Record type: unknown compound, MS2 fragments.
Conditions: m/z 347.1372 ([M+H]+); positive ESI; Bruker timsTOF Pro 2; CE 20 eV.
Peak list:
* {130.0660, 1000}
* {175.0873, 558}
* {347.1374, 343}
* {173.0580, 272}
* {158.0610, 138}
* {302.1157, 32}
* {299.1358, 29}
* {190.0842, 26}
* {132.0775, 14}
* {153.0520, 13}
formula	C19H17F3N2O
name	2-(1H-indol-3-yl)-N-[(1S)-1-[4-(trifluoromethyl)phenyl]ethyl]acetamide
smiles	c1[nH]c2ccccc2c1CC(=O)NC(C)c1ccc(C(F)(F)F)cc1
